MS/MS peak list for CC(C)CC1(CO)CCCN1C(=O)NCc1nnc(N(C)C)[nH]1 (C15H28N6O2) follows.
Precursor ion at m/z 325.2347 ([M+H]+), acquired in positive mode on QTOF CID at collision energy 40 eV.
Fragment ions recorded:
large at m/z 125.083.
medium at m/z 81.070; 123.117; 128.071; 140.144; 142.109; 158.155; 166.123; 168.089.
small at m/z 124.114; 138.129; 141.128.
